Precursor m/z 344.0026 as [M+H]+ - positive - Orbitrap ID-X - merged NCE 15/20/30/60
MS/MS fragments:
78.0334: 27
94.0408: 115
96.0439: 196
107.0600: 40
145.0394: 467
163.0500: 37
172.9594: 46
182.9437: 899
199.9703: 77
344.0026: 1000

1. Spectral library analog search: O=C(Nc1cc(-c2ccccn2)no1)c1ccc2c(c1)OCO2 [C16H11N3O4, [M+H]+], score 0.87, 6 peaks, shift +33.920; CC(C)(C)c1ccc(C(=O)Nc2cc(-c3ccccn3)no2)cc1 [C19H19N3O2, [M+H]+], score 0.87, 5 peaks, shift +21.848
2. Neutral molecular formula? C15H10BrN3O2
3. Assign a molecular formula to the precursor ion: C15H11BrN3O2+
4. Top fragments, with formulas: 199.9703 C7H7BrNO+, 182.9437 C7H4BrO+, 145.0394 C8H5N2O+
5. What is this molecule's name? 2-BROMO-N-[3-(PYRIDIN-2-YL)-1,2-OXAZOL-5-YL]BENZAMIDE
6. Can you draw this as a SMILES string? O=C(Nc1cc(-c2ccccn2)no1)c1ccccc1Br
